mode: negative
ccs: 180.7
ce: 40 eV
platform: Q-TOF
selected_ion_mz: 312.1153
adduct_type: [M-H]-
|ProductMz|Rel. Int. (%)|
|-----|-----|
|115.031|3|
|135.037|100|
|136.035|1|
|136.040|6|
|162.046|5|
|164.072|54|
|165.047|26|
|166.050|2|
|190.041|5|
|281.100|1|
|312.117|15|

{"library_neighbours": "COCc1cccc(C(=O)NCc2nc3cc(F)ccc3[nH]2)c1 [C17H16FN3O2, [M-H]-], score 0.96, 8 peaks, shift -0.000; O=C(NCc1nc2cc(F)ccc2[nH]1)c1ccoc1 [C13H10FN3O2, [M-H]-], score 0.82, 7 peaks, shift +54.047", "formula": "C17H16FN3O2", "precursor_ion": "C17H15FN3O2-", "fragments": "164.072 C9H10NO2-, 162.046 C8H5FN3-, 135.037 C7H4FN2-", "smiles": "COCc1ccc(C(=O)NCc2nc3cc(F)ccc3[nH]2)cc1"}
